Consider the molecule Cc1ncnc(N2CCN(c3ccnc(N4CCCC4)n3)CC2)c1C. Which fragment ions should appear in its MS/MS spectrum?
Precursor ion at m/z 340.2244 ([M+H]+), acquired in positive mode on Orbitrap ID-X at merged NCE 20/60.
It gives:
Big peaks, above 30% of base peak:
150.1025 [C8H12N3+],340.2244 [C18H26N7+]
Mid-size peaks, 5-30%:
176.1183 [C10H14N3+],191.1292 [C10H15N4+],217.1450 [C12H17N4+]
Small peaks, below 5%:
148.0869 [C8H10N3+],149.0822 [C7H9N4+]
